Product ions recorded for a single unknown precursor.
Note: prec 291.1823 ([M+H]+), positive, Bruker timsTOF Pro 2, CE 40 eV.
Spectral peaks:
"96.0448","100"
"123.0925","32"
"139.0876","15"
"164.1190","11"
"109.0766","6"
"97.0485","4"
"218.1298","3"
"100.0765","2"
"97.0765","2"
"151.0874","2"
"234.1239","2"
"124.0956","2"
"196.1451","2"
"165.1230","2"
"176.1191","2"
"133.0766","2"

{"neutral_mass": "290.1743", "precursor_ion": "C15H23N4O2+", "fragments": "139.0876 C7H11N2O+; 123.0925 C7H11N2+; 96.0448 C5H6NO+", "diagnostic_ions": "100.0765 = methylene-morpholinium", "formula": "C15H22N4O2", "rdbe": "7", "groups": "tertiary amine, morpholine, pyrazole", "smiles": "Cc1cnc(Cn2nc(C)c(C3COCCN3C)c2C)o1", "name": "3-{3,5-dimethyl-1-[(5-methyl-1,3-oxazol-2-yl)methyl]-1H-pyrazol-4-yl}-4-methylmorpholine"}
